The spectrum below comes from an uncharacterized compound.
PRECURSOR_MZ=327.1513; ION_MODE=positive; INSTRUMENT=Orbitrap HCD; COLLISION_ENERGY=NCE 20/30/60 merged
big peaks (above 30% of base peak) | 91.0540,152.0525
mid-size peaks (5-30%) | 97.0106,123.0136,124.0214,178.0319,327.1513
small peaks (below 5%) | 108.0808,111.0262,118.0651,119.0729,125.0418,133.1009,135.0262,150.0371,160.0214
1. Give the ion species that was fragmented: [M+H]+
2. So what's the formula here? C19H22N2OS
3. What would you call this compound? 4-ETHYL-N-(4-PHENYLBUTAN-2-YL)-4H-THIENO[3,2-B]PYRROLE-5-CARBOXAMIDE
4. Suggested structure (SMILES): c12ccsc1cc(C(=O)NC(C)CCc1ccccc1)n2CC
